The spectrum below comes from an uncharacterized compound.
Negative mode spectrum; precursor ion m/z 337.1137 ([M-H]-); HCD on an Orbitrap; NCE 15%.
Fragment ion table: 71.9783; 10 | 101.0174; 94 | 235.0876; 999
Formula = C18H18N4OS
Smiles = CCNC(=S)Nn1c(-c2ccc(C)cc2)nc2ccccc2c1=O
